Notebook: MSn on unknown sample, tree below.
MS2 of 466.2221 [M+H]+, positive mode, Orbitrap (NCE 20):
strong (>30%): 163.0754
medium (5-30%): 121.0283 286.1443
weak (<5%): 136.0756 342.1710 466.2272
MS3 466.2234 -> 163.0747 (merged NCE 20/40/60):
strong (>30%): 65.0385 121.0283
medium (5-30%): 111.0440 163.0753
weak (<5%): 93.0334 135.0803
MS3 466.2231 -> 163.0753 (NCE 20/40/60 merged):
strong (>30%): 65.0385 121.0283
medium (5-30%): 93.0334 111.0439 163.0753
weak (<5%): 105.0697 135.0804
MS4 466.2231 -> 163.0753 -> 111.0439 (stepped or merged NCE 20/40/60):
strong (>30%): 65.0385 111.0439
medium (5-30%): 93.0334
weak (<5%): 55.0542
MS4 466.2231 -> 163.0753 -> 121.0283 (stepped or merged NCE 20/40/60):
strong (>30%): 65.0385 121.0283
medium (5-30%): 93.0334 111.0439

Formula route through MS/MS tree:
C27H32NO6+ -(C17H21NO4)-> C10H11O2+ -(C4H4)-> C6H7O2+
C27H32NO6+ -(C17H21NO4)-> C10H11O2+ -(C3H6)-> C7H5O2+
1. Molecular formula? C27H31NO6
2. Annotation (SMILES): COc1ccc(OCC(O)CN(C(=O)c2ccc(OC(C)C)cc2)c2ccc(OC)cc2)cc1
